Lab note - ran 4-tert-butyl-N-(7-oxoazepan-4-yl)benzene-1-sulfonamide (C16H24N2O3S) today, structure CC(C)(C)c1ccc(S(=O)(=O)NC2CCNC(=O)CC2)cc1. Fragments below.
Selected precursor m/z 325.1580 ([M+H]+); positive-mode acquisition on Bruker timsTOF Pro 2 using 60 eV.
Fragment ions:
**High, above 30% of base peak** 91.055	105.070	117.070
**Mid, 5-30%** 77.039	79.055	93.070	103.055	115.055	118.078	131.086	133.102
**Low, below 5%** 70.066	107.086	112.077	129.070
CCS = 182.3
